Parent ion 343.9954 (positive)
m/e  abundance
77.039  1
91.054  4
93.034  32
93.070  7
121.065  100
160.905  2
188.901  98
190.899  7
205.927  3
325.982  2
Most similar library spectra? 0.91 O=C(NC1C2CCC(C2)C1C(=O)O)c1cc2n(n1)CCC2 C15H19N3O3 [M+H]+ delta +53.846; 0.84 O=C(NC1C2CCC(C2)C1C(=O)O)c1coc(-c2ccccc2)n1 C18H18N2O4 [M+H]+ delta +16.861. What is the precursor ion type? [M+H]+. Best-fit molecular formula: C13H14BrNO3S. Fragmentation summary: 188.901 C5H2BrOS+; 121.065 C8H9O+; 93.070 C7H9+; 93.034 C6H5O+; 91.054 C7H7+. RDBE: 7. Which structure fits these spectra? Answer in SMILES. O=C(NC1C2CCC(C2)C1C(=O)O)c1sccc1Br. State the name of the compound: 3-(3-bromothiophene-2-amido)bicyclo[2.2.1]heptane-2-carboxylic acid. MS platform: Bruker timsTOF Pro 2. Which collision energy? 40 eV. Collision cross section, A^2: 161.1.
